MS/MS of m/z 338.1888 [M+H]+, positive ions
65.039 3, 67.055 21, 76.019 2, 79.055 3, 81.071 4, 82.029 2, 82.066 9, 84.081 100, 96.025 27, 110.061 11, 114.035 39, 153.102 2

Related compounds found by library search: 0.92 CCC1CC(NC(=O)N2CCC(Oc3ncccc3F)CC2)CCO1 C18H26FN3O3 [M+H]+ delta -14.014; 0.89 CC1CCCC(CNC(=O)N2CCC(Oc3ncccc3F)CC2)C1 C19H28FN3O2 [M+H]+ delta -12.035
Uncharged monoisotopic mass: 337.1802
Which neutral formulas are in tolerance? C17H24FN3O3 (+4.0 ppm), C10H27N9S2 (-4.6 ppm), C15H32NO3PS (-7.5 ppm), C12H24F5N3O2 (+7.9 ppm), C14H26ClF2N5 (-8.8 ppm); 31 CHNOPSFCl formulas within 10 ppm
What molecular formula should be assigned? C17H24FN3O3
Structure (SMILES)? CC1(C)COCC1NC(=O)N1CCC(Oc2ncccc2F)CC1
Instrument: Bruker timsTOF Pro 2
CE: 60 eV
Collision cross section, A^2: 180.9
